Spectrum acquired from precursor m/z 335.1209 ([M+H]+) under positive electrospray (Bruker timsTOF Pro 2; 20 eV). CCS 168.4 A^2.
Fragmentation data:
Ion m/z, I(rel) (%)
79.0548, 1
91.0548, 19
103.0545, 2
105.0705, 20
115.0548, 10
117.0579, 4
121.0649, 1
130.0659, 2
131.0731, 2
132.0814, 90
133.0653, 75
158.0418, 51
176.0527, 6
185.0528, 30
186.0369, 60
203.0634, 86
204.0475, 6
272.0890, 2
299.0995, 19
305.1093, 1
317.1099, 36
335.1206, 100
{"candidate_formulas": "C9H18ClF3N6O2 (+1.3 ppm), C17H16F2N2O3 (+2.2 ppm), C15H18F4N2S (+2.8 ppm), C22H19ClO (+3.5 ppm), C10H22O12 (+7.5 ppm); 75 CHNOPSFCl formulas within 10 ppm", "formula": "C17H16F2N2O3", "smiles": "c1(OCC(F)F)cccc(C(=O)NC2(c3ccccc3)COC2)n1", "name": "6-(2,2-difluoroethoxy)-N-(3-phenyloxetan-3-yl)pyridine-2-carboxamide"}
